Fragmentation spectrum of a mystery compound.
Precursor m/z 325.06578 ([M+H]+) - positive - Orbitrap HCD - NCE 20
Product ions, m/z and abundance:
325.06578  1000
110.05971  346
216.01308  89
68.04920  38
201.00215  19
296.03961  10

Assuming [M+H]+, subtracting the adduct gives 325.06578 - 1.0073 = 324.0585 Da for the neutral.
Elemental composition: C13H17BrN4O, -0.2 ppm, RDBE 7.
Product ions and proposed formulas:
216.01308 C7H11BrN3+, loss of C6H7NO
110.05971 C6H8NO+, loss of C7H10BrN3
68.04920 C4H6N+, loss of C9H12BrN3O
The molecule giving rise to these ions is c1c(Br)cnn1CC1CN(Cc2c(C)noc2C)C1 (C13H17BrN4O).
